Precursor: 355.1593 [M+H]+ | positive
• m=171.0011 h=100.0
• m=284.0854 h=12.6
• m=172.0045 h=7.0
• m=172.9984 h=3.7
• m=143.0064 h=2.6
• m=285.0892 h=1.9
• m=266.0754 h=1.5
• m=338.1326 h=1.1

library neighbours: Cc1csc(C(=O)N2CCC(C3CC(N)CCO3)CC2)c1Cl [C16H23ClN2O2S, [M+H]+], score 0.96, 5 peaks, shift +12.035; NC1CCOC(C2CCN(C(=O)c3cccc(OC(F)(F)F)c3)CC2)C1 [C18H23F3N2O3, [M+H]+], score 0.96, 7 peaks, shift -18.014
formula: C18H24ClFN2O2
fragments: 284.0854 C14H16ClFNO2+, 171.0011 C8H5ClFO+
smiles: Cc1ccc(C(=O)N2CCC(C3CC(N)CCO3)CC2)c(F)c1Cl
instrument: Bruker timsTOF Pro 2
collision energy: 40 eV
ccs: 180.7
